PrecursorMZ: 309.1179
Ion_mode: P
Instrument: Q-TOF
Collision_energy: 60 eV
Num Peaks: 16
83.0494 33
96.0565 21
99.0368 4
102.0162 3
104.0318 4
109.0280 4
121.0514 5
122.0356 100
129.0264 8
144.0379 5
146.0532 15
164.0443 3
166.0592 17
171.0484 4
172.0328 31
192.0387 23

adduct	[M+H]+
formula	C11H15F3N4O3
name	3-[3-(hydroxymethyl)oxolan-3-yl]-1-[1-(2,2,2-trifluoroethyl)-1H-pyrazol-3-yl]urea
smiles	O=C(Nc1ccn(CC(F)(F)F)n1)NC1(CO)CCOC1
